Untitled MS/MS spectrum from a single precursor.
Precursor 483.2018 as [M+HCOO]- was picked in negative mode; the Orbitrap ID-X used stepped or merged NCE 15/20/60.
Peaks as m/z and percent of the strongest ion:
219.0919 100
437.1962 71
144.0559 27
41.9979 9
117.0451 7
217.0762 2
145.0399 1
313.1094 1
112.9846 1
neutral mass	438.2056
fragments	437.1962 C27H25N4O2-, 219.0919 C15H11N2-, 144.0559 C8H6N3-, 117.0451 C7H5N2-, 41.9979 CNO-
neutral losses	CH2O2 (formic acid from the adduct) to 437.1962
formula	C27H26N4O2
rdbe	17
smiles	COCCn1cc(C(=O)NC(Cc2ccccc2)c2nc3ccccc3[nH]2)c2ccccc21
